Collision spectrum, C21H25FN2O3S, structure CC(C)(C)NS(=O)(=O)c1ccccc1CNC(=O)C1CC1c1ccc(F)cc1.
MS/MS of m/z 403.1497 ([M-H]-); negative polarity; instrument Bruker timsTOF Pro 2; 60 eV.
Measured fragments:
Large, >30%	63.9632 92.0507 132.0819 133.0456 134.0070 135.0618 136.0433 141.0011 156.0126 185.0401 212.0751 241.1029
